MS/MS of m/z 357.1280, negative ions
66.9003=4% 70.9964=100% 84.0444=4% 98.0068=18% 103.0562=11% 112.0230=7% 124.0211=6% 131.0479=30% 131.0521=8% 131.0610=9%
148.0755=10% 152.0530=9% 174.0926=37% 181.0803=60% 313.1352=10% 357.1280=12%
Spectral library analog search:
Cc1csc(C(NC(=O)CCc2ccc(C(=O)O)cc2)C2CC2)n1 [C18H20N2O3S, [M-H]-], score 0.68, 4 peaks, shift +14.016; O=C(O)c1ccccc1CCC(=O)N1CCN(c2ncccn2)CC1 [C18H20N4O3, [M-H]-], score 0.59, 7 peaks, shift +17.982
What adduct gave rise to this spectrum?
[M-H]-
Assigned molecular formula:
C19H22N2O3S
Identify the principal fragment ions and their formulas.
313.1352 C18H21N2OS-; 181.0803 C9H13N2S-; 174.0926 C11H12NO-; 152.0530 C8H10NS-; 148.0755 C9H10NO-; 112.0230 C5H6NS-; 103.0562 C8H7-; 98.0068 C4H4NS-
Loss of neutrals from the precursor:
CO2 (carbon dioxide) to 313.1352
Molecule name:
4-{3-[4-(4-methyl-1,3-thiazol-2-yl)piperidin-1-yl]-3-oxopropyl}benzoic acid
Q: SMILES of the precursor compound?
Cc1csc(C2CCN(C(=O)CCc3ccc(C(=O)O)cc3)CC2)n1
Which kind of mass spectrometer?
Bruker timsTOF Pro 2
Which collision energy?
40 eV
Collision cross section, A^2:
184.6
